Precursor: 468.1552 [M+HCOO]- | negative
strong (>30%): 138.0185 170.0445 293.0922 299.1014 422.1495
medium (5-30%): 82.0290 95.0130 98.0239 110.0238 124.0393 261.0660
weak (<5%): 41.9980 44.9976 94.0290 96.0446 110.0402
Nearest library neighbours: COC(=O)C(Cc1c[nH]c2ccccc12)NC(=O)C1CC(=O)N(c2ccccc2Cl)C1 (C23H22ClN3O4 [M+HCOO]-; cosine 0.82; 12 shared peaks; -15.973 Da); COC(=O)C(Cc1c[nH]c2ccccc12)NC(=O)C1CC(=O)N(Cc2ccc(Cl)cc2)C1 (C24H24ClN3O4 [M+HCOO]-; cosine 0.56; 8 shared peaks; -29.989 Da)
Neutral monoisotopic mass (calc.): 423.1594
State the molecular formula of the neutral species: C23H22FN3O4
From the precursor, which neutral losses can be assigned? CH2O2 (formic acid from the adduct) to 422.1495
Q: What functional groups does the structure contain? ester, amide, lactam, methoxy, benzene ring, indole, aryl fluoride
Any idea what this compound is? EiM08-09419
In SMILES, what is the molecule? COC(=O)C(Cc1c[nH]c2ccccc12)NC(=O)C1CC(=O)N(c2ccccc2F)C1
MS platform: Orbitrap ID-X
Which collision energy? merged NCE 15/20/60
